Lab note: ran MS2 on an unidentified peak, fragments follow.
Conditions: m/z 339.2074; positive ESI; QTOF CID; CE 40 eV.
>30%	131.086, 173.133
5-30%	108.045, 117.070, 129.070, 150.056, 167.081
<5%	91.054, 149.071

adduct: [M+H]+
neutral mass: 338.1994
precursor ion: C21H27N2O2+
fragments: 173.133 C13H17+, 131.086 C10H11+, 108.045 C6H6NO+
diagnostic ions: 91.054 = benzyl/tropylium
formula: C21H26N2O2
rdbe: 10
groups: amide; benzene ring; pyridine
smiles: CC(C)c1ccc2c(c1)C(NC(=O)CCc1ccc(=O)[nH]c1)CCC2
